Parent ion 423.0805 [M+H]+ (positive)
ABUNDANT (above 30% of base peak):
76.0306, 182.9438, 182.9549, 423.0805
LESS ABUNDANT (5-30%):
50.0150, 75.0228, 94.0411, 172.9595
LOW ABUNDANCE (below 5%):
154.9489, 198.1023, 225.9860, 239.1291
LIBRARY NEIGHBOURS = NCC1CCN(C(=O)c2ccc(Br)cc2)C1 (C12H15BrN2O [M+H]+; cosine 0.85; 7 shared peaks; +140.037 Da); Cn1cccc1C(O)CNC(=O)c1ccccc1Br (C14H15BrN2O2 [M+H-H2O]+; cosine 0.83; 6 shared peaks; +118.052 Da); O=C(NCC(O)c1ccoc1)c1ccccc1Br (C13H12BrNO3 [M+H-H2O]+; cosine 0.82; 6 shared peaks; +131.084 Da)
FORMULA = C21H19BrN4O
FRAGMENTS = 182.9438 C7H4BrO+; 154.9489 C6H4Br+; 76.0306 C6H4+; 75.0228 C6H3+; 50.0150 C4H2+
SMILES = O=C(c1ccc(Br)cc1)N1CCN(c2ccc(-c3ccccc3)nn2)CC1
INSTRUMENT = Orbitrap ID-X, MSn scans merged into one pseudo-MS2
COLLISION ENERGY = merged NCE 20/40/45/60
